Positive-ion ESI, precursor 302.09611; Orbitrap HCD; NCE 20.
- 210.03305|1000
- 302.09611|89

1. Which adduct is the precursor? [M+H]+
2. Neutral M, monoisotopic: 301.0885
3. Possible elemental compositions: C15H15N3O2S (+1.1 ppm), C11H18ClF2NO4 (-1.4 ppm), C10H18F3N3S2 (-2.0 ppm), C10H10F3N7O (-3.5 ppm), C10H16ClN7S (+4.0 ppm); 22 CHNOPSFCl formulas within 5 ppm
4. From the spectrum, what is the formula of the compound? C15H15N3O2S
5. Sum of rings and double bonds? 10
6. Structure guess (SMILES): CSc1nc(=O)c2c([nH]1)NC(=O)CC2c1ccc(C)cc1
